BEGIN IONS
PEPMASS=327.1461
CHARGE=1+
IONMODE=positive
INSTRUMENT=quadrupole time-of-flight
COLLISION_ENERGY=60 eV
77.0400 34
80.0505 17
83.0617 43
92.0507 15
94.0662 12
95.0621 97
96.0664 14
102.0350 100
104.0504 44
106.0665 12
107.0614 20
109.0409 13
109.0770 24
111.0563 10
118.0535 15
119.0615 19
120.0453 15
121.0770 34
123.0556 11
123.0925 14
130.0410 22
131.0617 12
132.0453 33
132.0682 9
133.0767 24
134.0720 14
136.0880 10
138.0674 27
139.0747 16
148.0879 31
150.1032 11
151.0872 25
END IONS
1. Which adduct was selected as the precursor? [M+H]+
2. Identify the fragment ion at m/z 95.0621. C5H7N2+
3. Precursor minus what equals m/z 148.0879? C9H9NO3
4. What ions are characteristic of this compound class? 77.0400 = phenyl
5. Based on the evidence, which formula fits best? C17H18N4O3
6. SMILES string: Cn1nccc1C1OCCC1NC(=O)COc1ccccc1C#N
7. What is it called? 2-(2-cyanophenoxy)-N-[(2S,3S)-2-(1-methyl-1H-pyrazol-5-yl)oxolan-3-yl]acetamide
